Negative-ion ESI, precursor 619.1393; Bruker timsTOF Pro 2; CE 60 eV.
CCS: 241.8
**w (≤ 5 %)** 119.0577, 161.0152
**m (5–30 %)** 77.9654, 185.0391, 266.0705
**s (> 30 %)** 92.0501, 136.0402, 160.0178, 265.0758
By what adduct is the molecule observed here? [2M-H]-
Which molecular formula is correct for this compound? C12H14N4O4S
Identify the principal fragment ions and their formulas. 185.0391 C7H9N2O2S-, 160.0178 C4H6N3O2S-, 136.0402 C7H6NO2-, 92.0501 C6H6N-, 77.9654 NO2S-
Proposed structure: Cn1cnc(S(=O)(=O)NCCc2cccc(C(=O)O)n2)c1
